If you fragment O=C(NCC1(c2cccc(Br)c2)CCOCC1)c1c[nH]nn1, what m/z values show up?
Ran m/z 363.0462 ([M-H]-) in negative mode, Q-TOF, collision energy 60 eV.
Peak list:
strong (>30%): 78.9188 [Br-]
medium (5-30%): 95.0129 124.0392
CCS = 181.1
